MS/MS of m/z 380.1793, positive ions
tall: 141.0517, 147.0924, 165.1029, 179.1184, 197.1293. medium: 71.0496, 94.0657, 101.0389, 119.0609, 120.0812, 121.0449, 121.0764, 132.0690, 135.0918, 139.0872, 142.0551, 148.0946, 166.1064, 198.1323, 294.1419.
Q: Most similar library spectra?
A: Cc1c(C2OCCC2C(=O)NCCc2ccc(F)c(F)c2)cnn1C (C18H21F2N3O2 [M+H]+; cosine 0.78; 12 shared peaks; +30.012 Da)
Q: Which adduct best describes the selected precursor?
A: [M+H]+
Q: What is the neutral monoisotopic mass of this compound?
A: 379.1707
Q: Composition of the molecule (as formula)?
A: C19H23F2N3O3
Q: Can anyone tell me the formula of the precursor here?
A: C19H24F2N3O3+
Q: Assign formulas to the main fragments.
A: 179.1184 C10H15N2O+, 141.0517 C8H7F2+, 121.0764 C7H9N2+
Q: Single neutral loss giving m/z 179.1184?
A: C9H9F2NO2
Q: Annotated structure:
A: O=C(NCCc1c(F)cccc1F)C1CCOC1c1cnn(CCOC)c1
Q: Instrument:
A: Bruker timsTOF Pro 2
Q: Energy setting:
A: 40 eV
Q: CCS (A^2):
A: 191.2
